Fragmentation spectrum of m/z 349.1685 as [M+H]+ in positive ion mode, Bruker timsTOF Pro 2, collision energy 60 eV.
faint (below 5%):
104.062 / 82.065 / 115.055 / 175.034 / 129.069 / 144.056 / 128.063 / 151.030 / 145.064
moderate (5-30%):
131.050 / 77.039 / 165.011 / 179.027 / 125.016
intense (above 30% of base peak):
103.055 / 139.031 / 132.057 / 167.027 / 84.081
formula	C19H25ClN2O2
smiles	O=C(C1COc2ccc(Cl)cc2C1)N1CCC(NCC2CC2)CC1
name	1-(6-chloro-3,4-dihydro-2H-1-benzopyran-3-carbonyl)-N-(cyclopropylmethyl)piperidin-4-amine
